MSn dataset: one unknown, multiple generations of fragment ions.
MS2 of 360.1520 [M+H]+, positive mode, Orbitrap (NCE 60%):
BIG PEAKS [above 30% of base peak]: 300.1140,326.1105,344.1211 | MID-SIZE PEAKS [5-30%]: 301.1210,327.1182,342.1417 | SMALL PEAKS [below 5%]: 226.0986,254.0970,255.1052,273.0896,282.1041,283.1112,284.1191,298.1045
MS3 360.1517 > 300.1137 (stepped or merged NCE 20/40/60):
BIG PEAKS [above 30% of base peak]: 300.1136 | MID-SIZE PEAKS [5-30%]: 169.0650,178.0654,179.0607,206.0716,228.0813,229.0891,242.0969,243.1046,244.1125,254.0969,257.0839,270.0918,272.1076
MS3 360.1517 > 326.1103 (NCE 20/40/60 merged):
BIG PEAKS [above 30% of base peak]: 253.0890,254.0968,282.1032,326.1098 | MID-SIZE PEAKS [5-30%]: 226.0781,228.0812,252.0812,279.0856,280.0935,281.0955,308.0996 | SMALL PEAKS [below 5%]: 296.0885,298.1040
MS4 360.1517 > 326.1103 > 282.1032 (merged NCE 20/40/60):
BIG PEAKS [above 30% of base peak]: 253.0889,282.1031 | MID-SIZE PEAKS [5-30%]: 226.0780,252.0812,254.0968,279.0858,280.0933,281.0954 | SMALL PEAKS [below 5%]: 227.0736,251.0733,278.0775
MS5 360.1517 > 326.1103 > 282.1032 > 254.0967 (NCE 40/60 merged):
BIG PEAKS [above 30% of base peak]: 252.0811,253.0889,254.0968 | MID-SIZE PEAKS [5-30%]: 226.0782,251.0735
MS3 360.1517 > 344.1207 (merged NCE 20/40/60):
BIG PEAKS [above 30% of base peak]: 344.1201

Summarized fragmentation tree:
C20H19BN3O3+ -(CH5BO2)-> C19H14N3O+
C20H19BN3O3+ -(CH6O)-> C19H13BN3O2+ -(BHO2)-> C19H12N3+ -(N2)-> C19H12N+
C20H19BN3O3+ -(CH4)-> C19H15BN3O3+
Formula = C20H18BN3O3
Smiles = COc1c(B(O)O)cccc1-c1nc2ccc3[nH]ncc3c2c2c1CCC2
